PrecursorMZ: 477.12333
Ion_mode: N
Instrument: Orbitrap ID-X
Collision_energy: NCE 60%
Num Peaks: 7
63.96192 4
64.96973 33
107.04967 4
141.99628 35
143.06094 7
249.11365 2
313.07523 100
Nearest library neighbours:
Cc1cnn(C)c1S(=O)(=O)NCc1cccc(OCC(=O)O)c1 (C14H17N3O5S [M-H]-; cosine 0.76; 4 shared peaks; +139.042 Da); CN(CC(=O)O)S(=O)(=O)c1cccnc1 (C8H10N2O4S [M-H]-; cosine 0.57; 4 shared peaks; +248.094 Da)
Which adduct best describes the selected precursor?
[M-H]-
Suggest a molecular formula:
C24H22N4O5S
What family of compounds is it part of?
Pyrazoles
Assigned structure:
C(c1ccc(-n2cccn2)cc1)N(Cc1cccc(OCC(=O)O)c1)S(=O)(=O)c1cccnc1
Record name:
Taprenepag
